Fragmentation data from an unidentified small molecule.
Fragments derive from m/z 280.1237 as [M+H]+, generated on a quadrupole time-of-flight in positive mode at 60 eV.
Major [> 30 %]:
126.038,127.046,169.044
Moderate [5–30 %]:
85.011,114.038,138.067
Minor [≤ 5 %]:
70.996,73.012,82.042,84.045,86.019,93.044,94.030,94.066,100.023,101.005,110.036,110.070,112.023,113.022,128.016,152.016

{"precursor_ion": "C12H18N5OS+", "formula": "C12H17N5OS", "smiles": "CCn1cc(NC(=O)NCc2sc(C)nc2C)cn1"}
